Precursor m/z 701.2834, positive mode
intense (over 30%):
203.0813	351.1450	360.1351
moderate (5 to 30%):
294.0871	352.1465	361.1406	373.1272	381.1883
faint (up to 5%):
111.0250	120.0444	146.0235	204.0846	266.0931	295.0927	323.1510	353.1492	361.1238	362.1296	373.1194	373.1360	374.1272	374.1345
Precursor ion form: [2M+H]+
MONOISOTOPIC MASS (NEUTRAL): 350.1379
Determine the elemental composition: C19H18N4O3
Assigned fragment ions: 351.1450 C19H19N4O3+, 294.0871 C16H12N3O3+, 203.0813 C11H11N2O2+
What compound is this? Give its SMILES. O=C1CN(C(=O)c2ccc(NC(=O)NC3CC3)cc2)c2ccccc2N1
Instrument: Bruker timsTOF Pro 2
Energy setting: 40 eV
Collision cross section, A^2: 255.4
